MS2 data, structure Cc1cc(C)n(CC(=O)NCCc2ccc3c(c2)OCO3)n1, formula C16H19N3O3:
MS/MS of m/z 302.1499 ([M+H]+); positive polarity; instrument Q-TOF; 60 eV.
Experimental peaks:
91.0547,100.0
109.0766,42.7
119.0497,17.5
68.0499,10.3
65.0389,7.6
79.0549,7.2
82.0657,6.8
80.0499,6.5
77.0392,5.5
97.0767,5.4
149.0607,4.4
Ion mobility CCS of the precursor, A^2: 168.8
